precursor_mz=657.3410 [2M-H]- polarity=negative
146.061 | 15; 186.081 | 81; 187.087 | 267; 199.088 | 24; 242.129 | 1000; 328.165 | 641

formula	C18H23N3O3
groups	carboxylic acid; amide; tertiary amine; benzene ring; indole; piperazine
smiles	CC(CC(=O)O)N1CCN(C(=O)c2cn(C)c3ccccc23)CC1
instrument	Bruker timsTOF Pro 2
collision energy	60 eV
ccs	251.1
